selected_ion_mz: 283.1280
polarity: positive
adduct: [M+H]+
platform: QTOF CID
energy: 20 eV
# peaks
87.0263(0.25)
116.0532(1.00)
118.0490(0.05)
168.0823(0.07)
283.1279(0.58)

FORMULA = C14H19FN2OS
PRECURSOR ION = C14H20FN2OS+
FRAGMENTS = 168.0823 C9H11FNO+, 116.0532 C5H10NS+, 87.0263 C4H7S+
NAME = 2-[(4-fluorophenyl)methyl]-3-[(thiolan-3-yl)amino]propanamide
SMILES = NC(=O)C(CNC1CCSC1)Cc1ccc(F)cc1
